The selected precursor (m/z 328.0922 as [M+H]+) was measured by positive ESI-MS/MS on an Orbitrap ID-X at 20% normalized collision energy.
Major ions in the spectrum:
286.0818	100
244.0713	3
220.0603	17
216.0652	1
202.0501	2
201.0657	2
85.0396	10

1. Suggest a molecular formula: C16H13N3O5
2. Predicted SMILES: C(=O)(c1nnc(C)o1)c1c(OC(C)=O)c2ccccc2n(C)c1=O
